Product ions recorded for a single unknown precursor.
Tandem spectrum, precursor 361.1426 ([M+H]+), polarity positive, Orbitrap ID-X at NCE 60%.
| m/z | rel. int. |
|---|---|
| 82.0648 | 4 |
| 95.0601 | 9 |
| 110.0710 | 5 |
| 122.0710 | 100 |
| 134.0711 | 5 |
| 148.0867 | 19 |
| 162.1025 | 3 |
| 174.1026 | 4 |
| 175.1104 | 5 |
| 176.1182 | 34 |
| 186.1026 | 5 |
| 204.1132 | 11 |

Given [M+H]+, one obtains M = 361.1426 - 1.0073 = 360.1353 Da.
Of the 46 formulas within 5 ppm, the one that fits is C18H21ClN4O2 (+0.1 ppm, RDBE 10).
Here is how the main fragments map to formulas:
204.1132 C11H14N3O+, loss of C7H8ClNO
176.1182 C10H14N3+, loss of C8H8ClNO2
175.1104 C10H13N3+, loss of C8H9ClNO2
148.0867 C8H10N3+, loss of C10H12ClNO2
122.0710 C6H8N3+, loss of C12H14ClNO2
110.0710 C5H8N3+, loss of C13H14ClNO2
95.0601 C5H7N2+, loss of C13H15ClN2O2
Final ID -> COc1ccc(Cl)cc1NC(=O)C1CCN(c2ccc(C)nn2)CC1 | C18H21ClN4O2
